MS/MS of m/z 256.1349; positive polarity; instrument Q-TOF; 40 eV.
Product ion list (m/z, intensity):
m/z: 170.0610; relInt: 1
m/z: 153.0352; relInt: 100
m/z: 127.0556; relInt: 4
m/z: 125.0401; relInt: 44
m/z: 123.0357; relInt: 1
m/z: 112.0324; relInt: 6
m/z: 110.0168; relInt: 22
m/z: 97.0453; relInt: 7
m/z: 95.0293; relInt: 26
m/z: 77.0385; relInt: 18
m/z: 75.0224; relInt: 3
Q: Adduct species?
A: [M+H]+
Q: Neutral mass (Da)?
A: 255.1271
Q: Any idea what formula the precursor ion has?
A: C13H19FNO3+
Q: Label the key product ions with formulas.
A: 153.0352 C8H6FO2+; 127.0556 C7H8FO+; 125.0401 C7H6FO+; 112.0324 C6H5FO+; 110.0168 C6H3FO+; 97.0453 C6H6F+; 95.0293 C6H4F+; 77.0385 C6H5+
Q: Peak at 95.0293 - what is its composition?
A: C6H4F+
Q: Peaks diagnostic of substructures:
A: 77.0385 = phenyl
Q: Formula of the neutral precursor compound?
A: C13H18FNO3
Q: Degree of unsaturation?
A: 5
Q: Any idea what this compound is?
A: 2-fluoro-N-[(2S)-1-hydroxy-3-methylbutan-2-yl]-3-methoxybenzamide
Q: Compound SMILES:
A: COc1cccc(C(=O)NC(CO)C(C)C)c1F
